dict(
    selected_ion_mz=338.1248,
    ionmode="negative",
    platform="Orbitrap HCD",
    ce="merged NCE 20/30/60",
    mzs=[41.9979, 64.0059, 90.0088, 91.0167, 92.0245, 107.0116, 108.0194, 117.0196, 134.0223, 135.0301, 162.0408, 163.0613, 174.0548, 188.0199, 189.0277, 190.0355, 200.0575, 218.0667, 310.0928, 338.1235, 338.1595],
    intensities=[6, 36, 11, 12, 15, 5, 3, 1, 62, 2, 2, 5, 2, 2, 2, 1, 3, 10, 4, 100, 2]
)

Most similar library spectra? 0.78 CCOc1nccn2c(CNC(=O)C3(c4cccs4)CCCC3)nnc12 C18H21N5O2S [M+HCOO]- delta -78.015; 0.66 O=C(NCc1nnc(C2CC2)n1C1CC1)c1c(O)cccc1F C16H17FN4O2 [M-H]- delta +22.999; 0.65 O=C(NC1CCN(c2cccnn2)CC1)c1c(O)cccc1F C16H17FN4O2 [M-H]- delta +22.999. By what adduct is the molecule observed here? [M-H]-. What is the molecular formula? C17H17N5O3. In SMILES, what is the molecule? N(Cc1nnc2c(OCC)nccn12)C(=O)c1ccc(C(C)=O)cc1.
